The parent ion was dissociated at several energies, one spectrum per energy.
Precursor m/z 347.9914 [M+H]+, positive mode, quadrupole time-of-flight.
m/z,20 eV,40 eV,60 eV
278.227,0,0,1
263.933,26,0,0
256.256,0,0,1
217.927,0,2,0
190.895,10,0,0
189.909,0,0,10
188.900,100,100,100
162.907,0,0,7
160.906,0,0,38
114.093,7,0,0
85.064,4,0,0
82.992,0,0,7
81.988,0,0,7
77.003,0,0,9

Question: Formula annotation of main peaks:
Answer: 263.933 C7H7BrNO3S+, 189.909 C5H3BrOS+, 188.900 C5H2BrOS+, 160.906 C4H2BrS+
Question: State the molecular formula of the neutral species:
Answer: C12H14BrNO4S
Question: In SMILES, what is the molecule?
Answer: O=C(O)CN(C(=O)c1sccc1Br)C1CCOCC1
